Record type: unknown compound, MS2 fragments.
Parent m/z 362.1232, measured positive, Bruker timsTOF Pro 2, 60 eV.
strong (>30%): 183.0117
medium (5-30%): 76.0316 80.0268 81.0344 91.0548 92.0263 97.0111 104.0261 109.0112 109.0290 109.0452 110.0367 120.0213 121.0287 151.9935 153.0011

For [M+H]+ the neutral molecule weighs 362.1232 - 1.0073 = 361.1159.
formula_candidates=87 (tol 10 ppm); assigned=C19H20FNO3S; error=+3.1 ppm; rdbe=10
Top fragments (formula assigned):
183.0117 C8H7O3S+, loss of C11H14FN
109.0452 C7H6F+, loss of C12H15NO3S; fluorobenzyl
109.0112 C6H5S+, loss of C13H16FNO3
104.0261 C7H4O+, loss of C12H17FNO2S
97.0111 C5H5S+, loss of C14H16FNO3
Likely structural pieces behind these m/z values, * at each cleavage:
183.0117 *C(=O)c1ccccc1S(C)(=O)=O
109.0452 *C(*)c1cccc(F)c1
104.0261 *C(=O)c1ccccc1*
These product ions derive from C1CC(NC(=O)c2ccccc2S(C)(=O)=O)CC1c1cccc(F)c1, molecular formula C19H20FNO3S.
